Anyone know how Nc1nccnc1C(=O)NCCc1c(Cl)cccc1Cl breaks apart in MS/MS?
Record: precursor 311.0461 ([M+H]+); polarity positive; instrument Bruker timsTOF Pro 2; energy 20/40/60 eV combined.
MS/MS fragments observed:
strong (>30%): 311.047 172.993 94.041
medium (5-30%): 137.016 122.036 102.047 67.029
Collision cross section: 170.0
